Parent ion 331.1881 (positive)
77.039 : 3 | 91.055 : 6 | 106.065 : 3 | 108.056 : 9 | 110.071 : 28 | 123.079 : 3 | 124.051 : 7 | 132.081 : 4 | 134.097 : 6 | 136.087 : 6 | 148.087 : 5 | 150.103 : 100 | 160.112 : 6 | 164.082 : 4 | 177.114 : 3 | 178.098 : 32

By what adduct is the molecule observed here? [M+H]+. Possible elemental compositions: C16H22N6O2 (+1.2 ppm), C11H25F3N6S (-1.6 ppm), C11H23ClN10 (+3.8 ppm), C18H31ClOS (+7.3 ppm); 36 CHNOPSFCl formulas within 10 ppm. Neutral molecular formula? C16H22N6O2. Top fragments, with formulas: 178.098 C9H12N3O+, 164.082 C8H10N3O+, 150.103 C8H12N3+, 148.087 C8H10N3+, 136.087 C7H10N3+, 124.051 C5H6N3O+, 110.071 C5H8N3+, 108.056 C5H6N3+. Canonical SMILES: Cn1ccc(N2CCCC(n3cc(CC4(O)CCC4)nn3)C2=O)n1. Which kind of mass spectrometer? Bruker timsTOF Pro 2. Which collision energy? 40 eV. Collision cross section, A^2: 184.6.
